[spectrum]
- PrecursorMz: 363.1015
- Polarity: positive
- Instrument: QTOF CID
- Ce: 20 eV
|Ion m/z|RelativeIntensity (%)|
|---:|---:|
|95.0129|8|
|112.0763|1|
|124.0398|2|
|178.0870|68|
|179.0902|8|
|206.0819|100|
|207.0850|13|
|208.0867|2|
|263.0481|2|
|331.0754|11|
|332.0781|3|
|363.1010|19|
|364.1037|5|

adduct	[M+H]+
formula	C17H18N2O5S
rdbe	10
smiles	COC(=O)c1sccc1NC(=O)C1CCN(C(=O)c2ccco2)CC1
